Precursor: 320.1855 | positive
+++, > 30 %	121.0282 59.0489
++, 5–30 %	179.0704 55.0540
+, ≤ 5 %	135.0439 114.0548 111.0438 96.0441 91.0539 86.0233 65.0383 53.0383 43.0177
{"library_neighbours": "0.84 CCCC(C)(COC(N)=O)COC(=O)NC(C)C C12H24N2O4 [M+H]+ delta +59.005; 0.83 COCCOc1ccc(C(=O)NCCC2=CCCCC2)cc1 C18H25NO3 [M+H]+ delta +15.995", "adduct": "[M+H]+", "candidate_formulas": "C16H27F2NOS (+0.3 ppm), C18H25NO4 (-0.4 ppm), C11H25N7O2S (-2.6 ppm), C19H26FNS (+3.8 ppm), C19H21N5 (-4.6 ppm); 12 CHNOPSFCl formulas within 5 ppm", "formula": "C18H25NO4", "fragments": "121.0282 C7H5O2+; 59.0489 C3H7O+; 55.0540 C4H7+", "smiles": "N1(C(=O)c2ccc(OCCOC)cc2)CCC(OCC2CC2)C1", "instrument": "Orbitrap ID-X", "collision_energy": "60% (normalized)"}
